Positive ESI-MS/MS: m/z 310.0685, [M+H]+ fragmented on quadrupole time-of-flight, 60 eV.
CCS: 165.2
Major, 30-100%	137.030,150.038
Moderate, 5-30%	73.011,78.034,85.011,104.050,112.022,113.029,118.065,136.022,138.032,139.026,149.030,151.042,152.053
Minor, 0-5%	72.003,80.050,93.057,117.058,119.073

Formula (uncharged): C13H15N3O2S2
What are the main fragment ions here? 152.053 C8H10NS+, 150.038 C8H8NS+, 149.030 C8H7NS+, 137.030 C7H7NS+, 136.022 C7H6NS+, 113.029 C5H7NS+, 112.022 C5H6NS+, 78.034 C5H4N+
Functional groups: sulfonamide, pyridine, thiazole
Report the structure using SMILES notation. Cc1cnc(C(NS(=O)(=O)c2cccnc2)C2CC2)s1
